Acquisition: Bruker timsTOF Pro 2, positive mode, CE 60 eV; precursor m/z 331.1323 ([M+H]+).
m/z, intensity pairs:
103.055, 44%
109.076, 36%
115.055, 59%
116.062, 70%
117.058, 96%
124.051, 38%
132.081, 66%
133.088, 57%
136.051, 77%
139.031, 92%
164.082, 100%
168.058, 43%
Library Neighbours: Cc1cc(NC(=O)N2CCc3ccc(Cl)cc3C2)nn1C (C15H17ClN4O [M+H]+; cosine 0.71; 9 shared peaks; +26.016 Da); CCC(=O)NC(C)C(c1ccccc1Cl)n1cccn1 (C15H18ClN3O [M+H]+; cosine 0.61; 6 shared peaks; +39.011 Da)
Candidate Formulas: C17H19ClN4O (+0.9 ppm), C14H20ClFN4O2 (-2.6 ppm), C15H18N6OS (-3.8 ppm), C16H24Cl2N2O (-4.7 ppm), C10H21F2N4O4P (-5.5 ppm); 66 CHNOPSFCl formulas within 10 ppm
Formula: C17H19ClN4O
Fragments: 164.082 C8H10N3O+; 139.031 C8H8Cl+; 117.058 C8H7N+
Smiles: Cn1nc(NC(=O)N2CCc3c(Cl)cccc3C2)cc1C1CC1
